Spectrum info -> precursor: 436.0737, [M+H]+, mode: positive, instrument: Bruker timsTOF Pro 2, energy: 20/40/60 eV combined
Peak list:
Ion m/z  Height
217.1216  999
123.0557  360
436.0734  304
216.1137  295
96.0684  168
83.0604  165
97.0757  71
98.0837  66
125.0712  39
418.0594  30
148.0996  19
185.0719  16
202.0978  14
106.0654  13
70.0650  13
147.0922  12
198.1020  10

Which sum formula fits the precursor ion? C19H19ClN3O5S+
Note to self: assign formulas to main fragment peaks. 216.1137 C12H14N3O+; 125.0712 C6H9N2O+; 123.0557 C6H7N2O+; 83.0604 C4H7N2+
Formula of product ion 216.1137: C12H14N3O+
Molecular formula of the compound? C19H18ClN3O5S
Structural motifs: carboxylic acid, sulfonamide, benzene ring, pyrazole, aryl chloride
SMILES: Cc1c(N(C)S(=O)(=O)c2ccc(Cl)c(C(=O)O)c2)c(=O)n(-c2ccccc2)n1C
